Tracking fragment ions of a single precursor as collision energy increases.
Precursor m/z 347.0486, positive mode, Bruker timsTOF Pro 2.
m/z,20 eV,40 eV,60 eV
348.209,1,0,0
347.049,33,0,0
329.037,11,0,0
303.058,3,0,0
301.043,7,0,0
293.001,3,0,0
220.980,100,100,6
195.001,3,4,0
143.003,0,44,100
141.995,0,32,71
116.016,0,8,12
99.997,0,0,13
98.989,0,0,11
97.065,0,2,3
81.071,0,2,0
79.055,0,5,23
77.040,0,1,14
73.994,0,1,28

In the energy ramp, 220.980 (C4H5N4O3S2+) starts as the base peak and 143.003 (C3H3N4OS+) ends as it.
ADDUCT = [M+H]+
FRAGMENTS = 329.037 C11H13N4O4S2+; 220.980 C4H5N4O3S2+; 143.003 C3H3N4OS+; 99.997 C2H2N3S+; 79.055 C6H7+; 77.040 C6H5+
FORMULA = C11H14N4O5S2
SMILES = CS(=O)(=O)Nc1nnc(NC(=O)C2(C(=O)O)CC=CCC2)s1
